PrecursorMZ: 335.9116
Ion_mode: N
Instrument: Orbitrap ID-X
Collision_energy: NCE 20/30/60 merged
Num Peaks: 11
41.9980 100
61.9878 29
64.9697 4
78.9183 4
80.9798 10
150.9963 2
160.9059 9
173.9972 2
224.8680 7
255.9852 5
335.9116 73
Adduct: [M-H]-
Neutral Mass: 336.9190
Precursor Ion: C8H7BrN3O3S2-
Fragments: 255.9852 C8H6N3O3S2-, 224.8680 C4H2BrO2S2-, 160.9059 C4H2BrS-, 80.9798 C4HS-, 78.9183 Br-, 64.9697 HO2S-
Neutral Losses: BrH (hydrogen bromide) to 255.9852
Diagnostic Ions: 78.9183 = bromide
Formula: C8H8BrN3O3S2
Rdbe: 6
Groups: sulfonamide, thiophene, aryl bromide
Smiles: c1cc(Br)sc1S(=O)(=O)NCc1nc(C)no1
